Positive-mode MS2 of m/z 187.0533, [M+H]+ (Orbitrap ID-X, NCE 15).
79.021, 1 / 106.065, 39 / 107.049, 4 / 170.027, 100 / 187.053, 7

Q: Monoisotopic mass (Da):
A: 186.0463
Q: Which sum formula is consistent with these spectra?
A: C7H10N2O2S
Q: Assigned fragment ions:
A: 170.027 C7H8NO2S+, 106.065 C7H8N+
Q: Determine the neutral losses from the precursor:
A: H3N (ammonia) to 170.027
Q: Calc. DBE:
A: 4
Q: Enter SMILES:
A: NCc1ccc(S(N)(=O)=O)cc1
Q: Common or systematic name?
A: mafenide
